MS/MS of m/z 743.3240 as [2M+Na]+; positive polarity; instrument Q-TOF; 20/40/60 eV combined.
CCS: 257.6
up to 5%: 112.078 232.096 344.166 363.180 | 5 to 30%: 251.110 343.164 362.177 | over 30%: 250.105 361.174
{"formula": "C17H23F3N2O3", "smiles": "CN(CC(O)COc1ccc(C(F)(F)F)cc1)C(=O)C1CCCC1N"}
